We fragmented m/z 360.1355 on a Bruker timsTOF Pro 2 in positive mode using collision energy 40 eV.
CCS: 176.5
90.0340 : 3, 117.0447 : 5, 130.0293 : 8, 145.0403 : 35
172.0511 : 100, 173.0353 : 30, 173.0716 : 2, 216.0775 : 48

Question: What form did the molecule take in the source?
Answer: [M+H]+
Question: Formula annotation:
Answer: C21H17N3O3
Question: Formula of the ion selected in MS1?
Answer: C21H18N3O3+
Question: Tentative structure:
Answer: O=C(NCCOc1ccc2ccccc2c1)c1n[nH]c(=O)c2ccccc12
Question: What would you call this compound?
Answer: N-[2-(naphthalen-2-yloxy)ethyl]-4-oxo-3,4-dihydrophthalazine-1-carboxamide
